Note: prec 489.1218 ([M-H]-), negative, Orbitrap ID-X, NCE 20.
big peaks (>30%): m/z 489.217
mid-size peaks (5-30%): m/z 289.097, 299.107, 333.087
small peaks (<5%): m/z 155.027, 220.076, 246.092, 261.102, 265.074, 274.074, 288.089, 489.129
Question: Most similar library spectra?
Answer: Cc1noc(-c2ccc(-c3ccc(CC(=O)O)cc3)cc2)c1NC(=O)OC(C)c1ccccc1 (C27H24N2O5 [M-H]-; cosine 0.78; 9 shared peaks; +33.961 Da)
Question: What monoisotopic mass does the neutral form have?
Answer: 490.1295
Question: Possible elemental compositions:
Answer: C24H25F2N2O3PS (-0.2 ppm), C18H24F5N2O6P (-0.3 ppm), C27H23ClN2O5 (-1.0 ppm), C15H30Cl2F2N2O9 (-1.2 ppm); 228 CHNOPSFCl formulas within 5 ppm
Question: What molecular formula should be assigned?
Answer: C27H23ClN2O5
Question: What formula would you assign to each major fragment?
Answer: 333.087 C19H13N2O4-
Question: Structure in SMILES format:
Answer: Cc1noc(-c2ccc(-c3ccc(CC(=O)O)cc3)cc2)c1NC(=O)OC(C)c1ccccc1Cl
